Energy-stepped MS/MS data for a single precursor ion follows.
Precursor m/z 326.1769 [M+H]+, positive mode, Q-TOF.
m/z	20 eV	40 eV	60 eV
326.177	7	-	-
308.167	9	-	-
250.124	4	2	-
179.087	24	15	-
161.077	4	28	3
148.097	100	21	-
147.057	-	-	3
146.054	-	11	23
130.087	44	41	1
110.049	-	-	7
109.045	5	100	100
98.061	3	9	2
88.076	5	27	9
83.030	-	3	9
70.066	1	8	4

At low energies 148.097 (C6H14NO3+) dominates the spectrum; 109.045 (C7H6F+) does so at high energies.
Assigned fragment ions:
179.087 C11H12FO+, 161.077 C11H10F+, 148.097 C6H14NO3+, 146.054 C10H7F+, 130.087 C6H12NO2+, 109.045 C7H6F+, 88.076 C4H10NO+
Neutral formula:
C17H24FNO4
Compound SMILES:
COC(=O)C(C(C)O)N(C)C(=O)CC(C)Cc1cccc(F)c1
